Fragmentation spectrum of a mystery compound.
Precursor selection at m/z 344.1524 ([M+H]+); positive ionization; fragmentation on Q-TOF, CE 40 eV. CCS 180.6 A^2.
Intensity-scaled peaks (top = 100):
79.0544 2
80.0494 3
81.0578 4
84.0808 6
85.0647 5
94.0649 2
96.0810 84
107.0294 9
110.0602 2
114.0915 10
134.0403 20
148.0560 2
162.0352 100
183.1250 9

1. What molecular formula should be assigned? C17H18FN5O2
2. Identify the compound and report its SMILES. O=C(c1cc2cc(F)ccc2[nH]1)N1CCCC(O)(Cn2ccnn2)C1
